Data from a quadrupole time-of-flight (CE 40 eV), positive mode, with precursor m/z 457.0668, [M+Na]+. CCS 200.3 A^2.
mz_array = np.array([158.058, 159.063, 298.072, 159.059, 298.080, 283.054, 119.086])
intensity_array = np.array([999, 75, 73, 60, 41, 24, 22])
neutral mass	434.0770
formula	C20H19FN2O4S2
groups	amide; methoxy; aniline nitrogen; sulfonamide; benzene ring; thiophene; aryl fluoride
smiles	c1(S(=O)(=O)N(CC(=O)NCc2cccs2)c2ccccc2OC)ccc(F)cc1
name	2-[N-(2-methoxyphenyl)-4-fluorobenzenesulfonamido]-N-[(thiophen-2-yl)methyl]acetamide
